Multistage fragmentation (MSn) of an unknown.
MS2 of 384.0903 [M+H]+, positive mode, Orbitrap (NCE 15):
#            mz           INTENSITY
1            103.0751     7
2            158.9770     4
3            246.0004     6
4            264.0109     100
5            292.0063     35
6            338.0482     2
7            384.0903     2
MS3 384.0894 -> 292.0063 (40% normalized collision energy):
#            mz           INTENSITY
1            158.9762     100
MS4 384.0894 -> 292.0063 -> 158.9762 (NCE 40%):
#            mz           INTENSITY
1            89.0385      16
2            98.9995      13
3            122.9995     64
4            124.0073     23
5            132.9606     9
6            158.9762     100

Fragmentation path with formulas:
C15H25Cl2NO4P+ -(C4H12O2)-> C11H13Cl2NO2P+ -(C4H8NO2P)-> C7H5Cl2+
Question: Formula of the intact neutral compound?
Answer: C15H24Cl2NO4P
Question: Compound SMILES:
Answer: CCOC(OCC)P(=O)(O)CCCNCc1ccc(Cl)c(Cl)c1
